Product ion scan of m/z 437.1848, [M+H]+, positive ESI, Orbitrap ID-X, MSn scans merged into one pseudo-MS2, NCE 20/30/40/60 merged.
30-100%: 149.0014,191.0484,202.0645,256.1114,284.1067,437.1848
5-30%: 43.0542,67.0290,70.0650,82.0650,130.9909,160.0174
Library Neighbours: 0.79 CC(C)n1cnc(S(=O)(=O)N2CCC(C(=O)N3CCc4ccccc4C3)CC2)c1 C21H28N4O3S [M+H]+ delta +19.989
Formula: C20H28N4O5S
Groups: amide; methoxy; sulfonamide; benzene ring; piperidine; imidazole
Name: N-(3,5-DIMETHOXYPHENYL)-1-{[1-(PROPAN-2-YL)-1H-IMIDAZOL-4-YL]SULFONYL}PIPERIDINE-4-CARBOXAMIDE
Smiles: COc1cc(NC(=O)C2CCN(S(=O)(=O)c3cn(C(C)C)cn3)CC2)cc(OC)c1
